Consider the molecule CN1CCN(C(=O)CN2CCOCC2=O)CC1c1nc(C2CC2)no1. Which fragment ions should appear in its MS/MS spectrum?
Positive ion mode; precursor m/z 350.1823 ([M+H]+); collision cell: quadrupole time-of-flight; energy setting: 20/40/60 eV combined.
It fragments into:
| m/z | rel. int. | ion |
|---|---|---|
| 84.069 | 3 | C4H8N2+ |
| 86.061 | 40 | C4H8NO+ |
| 98.084 | 4 | C5H10N2+ |
| 99.092 | 25 | C5H11N2+ |
| 114.055 | 57 | C5H8NO2+ |
| 142.050 | 57 | C6H8NO3+ |
| 240.135 | 100 | C11H18N3O3+ |
CCS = 182.8
